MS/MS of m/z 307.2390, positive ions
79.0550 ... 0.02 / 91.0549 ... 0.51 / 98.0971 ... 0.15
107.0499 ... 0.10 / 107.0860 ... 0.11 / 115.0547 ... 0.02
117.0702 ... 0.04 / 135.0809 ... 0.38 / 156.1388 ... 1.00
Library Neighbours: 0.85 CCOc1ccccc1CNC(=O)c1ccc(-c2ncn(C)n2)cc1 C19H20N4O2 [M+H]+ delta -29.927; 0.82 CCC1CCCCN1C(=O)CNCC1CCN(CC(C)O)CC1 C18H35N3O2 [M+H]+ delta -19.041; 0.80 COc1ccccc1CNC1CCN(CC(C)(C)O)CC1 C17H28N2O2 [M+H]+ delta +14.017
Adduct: [M+H]+
Neutral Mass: 306.2307
Formula: C18H30N2O2
Diagnostic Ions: 91.0549 = benzyl/tropylium
Groups: alcohol; secondary amine; tertiary amine; benzene ring; piperidine
Smiles: CCOc1ccccc1CNCC1CCN(CC(C)O)CC1
Instrument: Bruker timsTOF Pro 2
Collision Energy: 40 eV
